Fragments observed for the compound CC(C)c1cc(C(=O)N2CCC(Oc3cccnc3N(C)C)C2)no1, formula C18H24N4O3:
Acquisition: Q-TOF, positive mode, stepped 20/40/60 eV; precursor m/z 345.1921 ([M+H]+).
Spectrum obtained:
95.0373 [3%] / 96.0450 [8%] "C5H6NO+" / 123.0558 [3%] "C6H7N2O+" / 124.0637 [22%] "C6H8N2O+" / 137.0714 [3%] "C7H9N2O+" / 138.0562 [15%] "C7H8NO2+"
139.0872 [47%] "C7H11N2O+" / 149.0717 [2%] "C8H9N2O+" / 207.1143 [4%] "C11H15N2O2+" / 234.1243 [2%] "C12H16N3O2+" / 345.1928 [100%] "C18H25N4O3+"
Ion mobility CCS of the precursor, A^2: 177.7
